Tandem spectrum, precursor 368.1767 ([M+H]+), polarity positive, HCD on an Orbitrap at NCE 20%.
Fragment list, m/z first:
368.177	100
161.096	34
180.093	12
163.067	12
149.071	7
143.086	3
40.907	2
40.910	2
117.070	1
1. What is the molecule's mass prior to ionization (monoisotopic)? 367.1696
2. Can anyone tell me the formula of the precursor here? C21H23FN3O2+
3. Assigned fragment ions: 180.093 C9H11FN3+; 163.067 C9H8FN2+; 161.096 C11H13O+
4. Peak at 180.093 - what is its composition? C9H11FN3+
5. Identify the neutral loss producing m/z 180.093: C12H12O2
6. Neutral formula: C21H22FN3O2
7. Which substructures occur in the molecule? amide, benzene ring, imidazole, aryl fluoride
8. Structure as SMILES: Cn1c(CNC(=O)C2(c3ccccc3)CCOCC2)nc2cc(F)ccc21
